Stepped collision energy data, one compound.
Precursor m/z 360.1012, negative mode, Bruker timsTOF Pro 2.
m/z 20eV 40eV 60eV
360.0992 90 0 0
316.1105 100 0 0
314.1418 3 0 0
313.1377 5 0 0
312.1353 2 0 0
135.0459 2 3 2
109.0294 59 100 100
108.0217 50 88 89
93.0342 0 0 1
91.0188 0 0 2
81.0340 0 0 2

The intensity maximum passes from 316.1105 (C18H19ClNO2-) at low energy to 109.0294 (C6H5O2-) at high energy.
- Which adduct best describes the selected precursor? [M-H]-
- Major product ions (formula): 316.1105 C18H19ClNO2-, 109.0294 C6H5O2-
- Formula: C19H20ClNO4
- Tentative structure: c12ccccc1OCC(CN(CC)Cc1c(Cl)cccc1C(=O)O)O2
